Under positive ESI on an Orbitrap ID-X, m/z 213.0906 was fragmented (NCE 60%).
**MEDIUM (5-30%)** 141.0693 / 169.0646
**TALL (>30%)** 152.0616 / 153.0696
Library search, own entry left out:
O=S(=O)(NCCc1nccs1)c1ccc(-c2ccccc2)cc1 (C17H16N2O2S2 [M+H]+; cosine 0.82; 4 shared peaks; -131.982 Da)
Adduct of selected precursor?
[M+H-H2O]+
Give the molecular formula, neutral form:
C14H14O3
npclassifier:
Shikimates and Phenylpropanoids / Styrylpyrones
Assigned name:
Kawain
Identify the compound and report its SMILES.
COC1=CC(=O)OC(C=Cc2ccccc2)C1
Occurs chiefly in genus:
Piper
